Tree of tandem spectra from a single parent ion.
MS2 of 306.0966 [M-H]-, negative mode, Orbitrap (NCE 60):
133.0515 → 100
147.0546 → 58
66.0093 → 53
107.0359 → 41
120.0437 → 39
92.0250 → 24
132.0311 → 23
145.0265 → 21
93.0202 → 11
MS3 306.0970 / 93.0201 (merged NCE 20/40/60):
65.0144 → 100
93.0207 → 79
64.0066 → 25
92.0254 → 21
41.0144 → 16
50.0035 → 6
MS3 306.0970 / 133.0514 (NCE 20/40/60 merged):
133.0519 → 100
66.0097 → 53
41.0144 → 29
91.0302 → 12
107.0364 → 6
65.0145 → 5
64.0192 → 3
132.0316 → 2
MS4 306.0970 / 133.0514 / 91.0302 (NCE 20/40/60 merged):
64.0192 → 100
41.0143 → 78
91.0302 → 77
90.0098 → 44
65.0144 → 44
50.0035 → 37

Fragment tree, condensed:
C14H11F3N5-, minus C8H6F3N gives C6H5N4-, minus CH2N2 gives C5H3N2-
1. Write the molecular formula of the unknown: C14H12F3N5
2. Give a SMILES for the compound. Cc1cc(NCc2ccc(C(F)(F)F)cc2)n2ncnc2n1
